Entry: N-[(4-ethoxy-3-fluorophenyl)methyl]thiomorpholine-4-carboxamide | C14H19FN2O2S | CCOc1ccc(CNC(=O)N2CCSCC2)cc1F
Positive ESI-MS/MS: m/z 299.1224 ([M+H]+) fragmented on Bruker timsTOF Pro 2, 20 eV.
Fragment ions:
|mz|RA|annotation|
|---|---|---|
|76.022|37|C2H6NS+|
|104.053|1000|C4H10NS+|
|125.040|129|C7H6FO+|
|130.033|314|C5H8NOS+|
|153.072|274|C9H10FO+|
|159.059|103|C6H11N2OS+|
CCS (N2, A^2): 172.4
